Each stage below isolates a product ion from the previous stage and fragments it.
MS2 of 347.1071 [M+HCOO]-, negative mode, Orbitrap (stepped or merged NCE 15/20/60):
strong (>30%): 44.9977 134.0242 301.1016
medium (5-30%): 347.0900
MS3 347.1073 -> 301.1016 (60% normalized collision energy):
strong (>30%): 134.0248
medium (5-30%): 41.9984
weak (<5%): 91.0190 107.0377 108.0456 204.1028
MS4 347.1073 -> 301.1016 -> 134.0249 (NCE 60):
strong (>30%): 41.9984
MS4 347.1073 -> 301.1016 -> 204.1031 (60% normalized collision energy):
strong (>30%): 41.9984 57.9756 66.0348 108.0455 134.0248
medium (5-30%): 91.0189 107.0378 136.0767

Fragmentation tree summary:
C17H19N2O4S- -(CH2O2)-> C16H17N2O2S- -(C9H13NS)-> C7H4NO2-
C17H19N2O4S- -(CH2O2)-> C16H17N2O2S- -(C4H3NS)-> C12H14NO2-
FORMULA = C16H18N2O2S
SMILES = O=C(Nc1cccc(OCc2cscn2)c1)C1CCCC1
